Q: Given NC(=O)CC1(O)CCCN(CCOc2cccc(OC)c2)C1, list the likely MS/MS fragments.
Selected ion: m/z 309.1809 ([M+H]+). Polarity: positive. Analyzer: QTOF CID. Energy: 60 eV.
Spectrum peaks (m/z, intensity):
77.0391 26
80.0504 100
82.0655 24
94.0658 59
95.0733 66
96.0811 67
108.0813 52
122.0972 50
Collision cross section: 174.4
